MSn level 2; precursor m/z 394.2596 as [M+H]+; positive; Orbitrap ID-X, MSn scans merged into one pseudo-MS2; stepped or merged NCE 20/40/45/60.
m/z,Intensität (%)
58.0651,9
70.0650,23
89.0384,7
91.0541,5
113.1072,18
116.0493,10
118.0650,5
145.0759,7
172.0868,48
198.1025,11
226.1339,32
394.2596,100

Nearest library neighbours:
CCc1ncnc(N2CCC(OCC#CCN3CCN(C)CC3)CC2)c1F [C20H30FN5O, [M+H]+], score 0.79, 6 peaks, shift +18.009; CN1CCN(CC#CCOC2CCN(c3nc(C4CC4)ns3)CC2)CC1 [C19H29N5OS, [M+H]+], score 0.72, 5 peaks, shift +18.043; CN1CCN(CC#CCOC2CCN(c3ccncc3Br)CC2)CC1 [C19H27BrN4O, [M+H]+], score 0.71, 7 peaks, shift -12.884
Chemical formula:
C23H31N5O
Key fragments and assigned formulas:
226.1339 C14H16N3+; 198.1025 C12H12N3+; 172.0868 C10H10N3+; 113.1072 C6H13N2+; 70.0650 C4H8N+
Degrees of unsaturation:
11
Detected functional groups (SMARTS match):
tertiary amine, nitrile, pyridine, piperidine, piperazine, alkyne
Please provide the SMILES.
CN1CCN(CC#CCOC2CCN(c3nc4c(cc3C#N)CCC4)CC2)CC1
